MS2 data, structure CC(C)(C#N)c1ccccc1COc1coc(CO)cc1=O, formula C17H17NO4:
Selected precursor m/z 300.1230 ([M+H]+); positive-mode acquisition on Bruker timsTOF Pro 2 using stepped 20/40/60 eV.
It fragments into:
m/z 91.055 intensidad 0.18 C7H7+
m/z 115.055 intensidad 0.17 C9H7+
m/z 116.050 intensidad 0.04
m/z 117.058 intensidad 0.10
m/z 129.070 intensidad 0.04 C10H9+
m/z 131.086 intensidad 0.23 C10H11+
m/z 143.074 intensidad 0.31 C10H9N+
m/z 158.097 intensidad 1.00 C11H12N+
CCS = 240.4
